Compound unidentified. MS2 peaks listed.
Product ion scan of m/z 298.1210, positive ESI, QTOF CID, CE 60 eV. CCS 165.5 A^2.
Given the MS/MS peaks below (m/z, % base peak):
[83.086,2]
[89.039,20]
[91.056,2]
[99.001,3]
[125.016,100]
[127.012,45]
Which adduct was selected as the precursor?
[M+H]+
Give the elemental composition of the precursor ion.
C15H21ClNO3+
Q: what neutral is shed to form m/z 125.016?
C8H15NO3
Neutral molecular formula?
C15H20ClNO3
Give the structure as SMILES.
CC(C)(NC(=O)Cc1cccc(Cl)c1)C(C)(C)C(=O)O
